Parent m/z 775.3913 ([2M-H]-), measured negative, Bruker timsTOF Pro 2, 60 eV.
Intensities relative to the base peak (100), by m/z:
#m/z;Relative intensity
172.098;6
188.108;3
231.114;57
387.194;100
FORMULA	C21H28N2O5
SMILES	O=C(NCC(C(=O)O)C1CCOCC1)C1CCCN(C(=O)c2ccccc2)C1
